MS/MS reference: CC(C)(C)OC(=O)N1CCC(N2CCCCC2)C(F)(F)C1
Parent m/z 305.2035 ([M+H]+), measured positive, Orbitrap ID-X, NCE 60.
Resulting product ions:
57.0697	25	C4H9+
73.0446	40	C4H6F+
86.0962	27	C5H12N+
91.0352	7	C4H5F2+
100.0555	64	C5H7FN+
102.0711	17	C5H9FN+
112.1119	11	C7H14N+
120.0617	93	C5H8F2N+
125.0151	7
165.1386	13	C10H17N2+
205.1510	100	C10H19F2N2+
249.1409	31	C11H19F2N2O2+
